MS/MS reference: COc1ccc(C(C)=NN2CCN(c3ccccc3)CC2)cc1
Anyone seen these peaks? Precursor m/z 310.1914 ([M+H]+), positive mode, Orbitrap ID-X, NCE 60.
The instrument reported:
56.0492 | 68; 95.0487 | 11; 105.0695 | 10; 120.0804 | 100; 132.0804 | 8; 134.0960 | 7; 148.0754 | 11; 161.1070 | 11
